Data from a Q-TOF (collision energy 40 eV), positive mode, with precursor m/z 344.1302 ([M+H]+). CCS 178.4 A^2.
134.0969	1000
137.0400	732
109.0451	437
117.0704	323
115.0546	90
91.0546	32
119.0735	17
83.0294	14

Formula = C19H18FNO4
Groups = carboxylic acid, amide, benzene ring, aryl fluoride
Name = 3-[(5-fluoro-2,3-dihydro-1-benzofuran-2-yl)formamido]-2-methyl-2-phenylpropanoic acid
Smiles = O=C(NCC(C)(C(=O)O)c1ccccc1)C1Cc2cc(F)ccc2O1
